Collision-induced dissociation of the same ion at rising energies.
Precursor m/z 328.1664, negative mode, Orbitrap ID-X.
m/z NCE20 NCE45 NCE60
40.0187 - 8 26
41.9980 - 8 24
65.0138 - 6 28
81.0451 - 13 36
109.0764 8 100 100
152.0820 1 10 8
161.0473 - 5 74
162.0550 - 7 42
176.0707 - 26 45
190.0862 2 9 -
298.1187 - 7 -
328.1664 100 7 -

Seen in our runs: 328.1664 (C18H22N3O3-) tops the low-energy scan, 109.0764 (C6H9N2-) tops the high-energy scan.
adduct	[M-H]-
fragments	176.0707 C10H10NO2-, 162.0550 C9H8NO2-, 161.0473 C9H7NO2-, 152.0820 C7H10N3O-, 109.0764 C6H9N2-, 65.0138 C3HN2-, 41.9980 CNO-, 40.0187 C2H2N-
formula	C18H23N3O3
smiles	COc1cc2c(cc1OC)C(NC(=O)c1cc(C(C)C)[nH]n1)CC2
